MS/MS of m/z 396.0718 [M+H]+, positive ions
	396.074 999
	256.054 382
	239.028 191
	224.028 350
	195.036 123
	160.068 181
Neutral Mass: 395.0648
Formula: C18H13ClF3N3O2
Class: Diazines / Pyrimidines and pyrimidine derivatives
Smiles: COC(=O)C1=C(C)NC(c2ncc(F)cc2F)=NC1c1ccc(F)cc1Cl
Name: Bay 41-4109 racemate
Instrument: Orbitrap ID-X
Collision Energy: NCE 20
